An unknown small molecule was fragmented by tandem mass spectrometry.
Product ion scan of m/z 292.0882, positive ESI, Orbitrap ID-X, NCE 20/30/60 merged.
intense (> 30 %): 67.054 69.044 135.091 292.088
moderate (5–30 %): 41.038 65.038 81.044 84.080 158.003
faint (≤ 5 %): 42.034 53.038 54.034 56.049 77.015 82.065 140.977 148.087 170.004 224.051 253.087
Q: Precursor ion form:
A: [M+H]+
Q: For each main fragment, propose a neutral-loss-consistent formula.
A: 158.003 C3H9ClNO2S+; 135.091 C8H11N2+; 84.080 C5H10N+; 81.044 C4H5N2+; 69.044 C3H5N2+; 67.054 C5H7+; 65.038 C5H5+; 41.038 C3H5+
Q: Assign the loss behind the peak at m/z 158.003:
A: C8H10N2
Q: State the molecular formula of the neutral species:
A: C11H18ClN3O2S
Q: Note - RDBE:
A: 4
Q: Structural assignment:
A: O=S(=O)(CCCCl)NC1CC(Cn2cccn2)C1
